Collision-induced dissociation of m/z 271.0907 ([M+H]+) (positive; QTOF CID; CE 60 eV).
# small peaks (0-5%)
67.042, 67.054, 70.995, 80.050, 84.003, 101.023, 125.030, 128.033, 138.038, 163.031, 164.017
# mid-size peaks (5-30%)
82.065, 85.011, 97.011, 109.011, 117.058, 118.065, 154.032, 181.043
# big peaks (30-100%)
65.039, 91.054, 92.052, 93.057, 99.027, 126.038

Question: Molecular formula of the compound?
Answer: C15H14N2OS
Question: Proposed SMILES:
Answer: Cc1ccccc1Oc1ncnc2sc(C)c(C)c12
